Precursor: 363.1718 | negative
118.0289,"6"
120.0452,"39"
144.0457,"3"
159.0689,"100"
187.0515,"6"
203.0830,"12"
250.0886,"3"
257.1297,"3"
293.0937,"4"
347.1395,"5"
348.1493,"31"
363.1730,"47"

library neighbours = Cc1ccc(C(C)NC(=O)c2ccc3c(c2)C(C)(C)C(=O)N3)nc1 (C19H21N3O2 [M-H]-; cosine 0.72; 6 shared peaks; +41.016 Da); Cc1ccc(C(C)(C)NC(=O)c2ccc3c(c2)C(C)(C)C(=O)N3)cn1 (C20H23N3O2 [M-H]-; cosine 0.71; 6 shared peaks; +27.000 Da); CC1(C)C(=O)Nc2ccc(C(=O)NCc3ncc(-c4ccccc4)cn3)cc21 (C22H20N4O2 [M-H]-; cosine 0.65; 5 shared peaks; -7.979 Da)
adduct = [M-H]-
neutral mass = 364.1787
formula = C22H24N2O3
precursor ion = C22H23N2O3-
groups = amide; lactam; benzene ring
smiles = CC1(C)C(=O)Nc2cc(C(=O)NCc3ccccc3OCC3CC3)ccc21
instrument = Bruker timsTOF Pro 2
collision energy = 40 eV
ccs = 196.2
